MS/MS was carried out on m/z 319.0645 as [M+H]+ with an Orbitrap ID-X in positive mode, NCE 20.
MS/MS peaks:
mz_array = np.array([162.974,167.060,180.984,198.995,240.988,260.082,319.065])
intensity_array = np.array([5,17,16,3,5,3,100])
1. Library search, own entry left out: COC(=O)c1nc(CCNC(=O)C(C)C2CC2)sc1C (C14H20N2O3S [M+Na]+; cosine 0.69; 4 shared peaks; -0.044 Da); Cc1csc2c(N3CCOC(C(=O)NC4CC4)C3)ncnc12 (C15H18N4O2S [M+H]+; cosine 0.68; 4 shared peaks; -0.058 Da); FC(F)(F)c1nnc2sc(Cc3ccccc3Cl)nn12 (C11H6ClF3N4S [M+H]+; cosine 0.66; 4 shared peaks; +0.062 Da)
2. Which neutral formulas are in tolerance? C10H20Cl2N2O3S (+0.2 ppm), C9H20ClN2O4PS (+0.7 ppm), C17H10N4OS (-1.0 ppm), C17H16ClO2P (-1.3 ppm), C9H12ClFN8S (-1.9 ppm); 37 CHNOPSFCl formulas within 5 ppm
3. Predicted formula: C17H10N4OS
4. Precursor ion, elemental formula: C17H11N4OS+
